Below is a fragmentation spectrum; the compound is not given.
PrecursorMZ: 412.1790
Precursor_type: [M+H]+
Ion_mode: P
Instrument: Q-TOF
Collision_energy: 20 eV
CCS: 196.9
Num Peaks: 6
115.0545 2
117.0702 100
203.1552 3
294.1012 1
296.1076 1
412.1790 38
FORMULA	C23H26ClN3O2
NAME	4-chloro-N-{3-oxo-3-[4-(3-phenylprop-2-en-1-yl)piperazin-1-yl]propyl}benzamide
SMILES	O=C(NCCC(=O)N1CCN(CC=Cc2ccccc2)CC1)c1ccc(Cl)cc1
